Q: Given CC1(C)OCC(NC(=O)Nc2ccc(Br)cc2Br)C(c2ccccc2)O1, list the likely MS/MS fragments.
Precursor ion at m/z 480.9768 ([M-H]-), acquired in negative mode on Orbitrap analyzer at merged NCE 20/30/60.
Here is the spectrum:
big peaks [>30%]: 78.9184,247.8707
mid-size peaks [5-30%]: 174.0555,480.9754
